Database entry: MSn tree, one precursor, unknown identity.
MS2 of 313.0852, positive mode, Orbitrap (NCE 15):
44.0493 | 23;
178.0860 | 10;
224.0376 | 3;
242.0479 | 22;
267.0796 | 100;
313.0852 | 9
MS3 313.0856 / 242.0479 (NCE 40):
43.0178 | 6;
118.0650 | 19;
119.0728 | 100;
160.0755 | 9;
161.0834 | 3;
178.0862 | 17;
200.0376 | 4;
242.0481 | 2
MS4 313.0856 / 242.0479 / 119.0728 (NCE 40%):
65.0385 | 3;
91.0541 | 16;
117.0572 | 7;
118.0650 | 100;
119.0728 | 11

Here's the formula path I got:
C13H17N2O5S+, minus C3H5NO gives C10H12NO4S+, minus C2H3O4S gives C8H9N+
Question: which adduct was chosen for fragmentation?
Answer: [M+H]+
Question: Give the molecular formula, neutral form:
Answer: C13H16N2O5S
Question: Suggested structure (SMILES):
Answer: CC(=O)N1CCc2ccc(S(=O)(=O)N(C)CC(=O)O)cc21
